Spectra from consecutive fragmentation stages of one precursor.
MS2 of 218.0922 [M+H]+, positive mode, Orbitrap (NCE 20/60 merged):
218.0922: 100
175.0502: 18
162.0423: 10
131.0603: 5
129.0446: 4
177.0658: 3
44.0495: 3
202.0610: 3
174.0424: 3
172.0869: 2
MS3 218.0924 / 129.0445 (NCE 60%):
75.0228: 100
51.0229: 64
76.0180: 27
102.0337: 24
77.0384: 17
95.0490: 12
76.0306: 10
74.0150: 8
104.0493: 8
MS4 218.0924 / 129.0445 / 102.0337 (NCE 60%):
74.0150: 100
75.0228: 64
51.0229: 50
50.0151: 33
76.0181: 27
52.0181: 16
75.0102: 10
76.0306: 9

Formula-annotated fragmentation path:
C11H12N3O2+, minus C3H7NO2 gives C8H5N2+, minus CHN gives C7H4N+
formula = C11H11N3O2
smiles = CN(C)c1ncnc2cc(C(=O)O)ccc12
